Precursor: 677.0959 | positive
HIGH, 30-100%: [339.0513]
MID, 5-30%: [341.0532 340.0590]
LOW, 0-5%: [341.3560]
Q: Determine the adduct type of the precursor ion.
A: [2M+H]+
Q: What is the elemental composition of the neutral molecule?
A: C13H11ClF4N2O2
Q: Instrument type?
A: Bruker timsTOF Pro 2
Q: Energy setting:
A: 20 eV
Q: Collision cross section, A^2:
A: 239.4
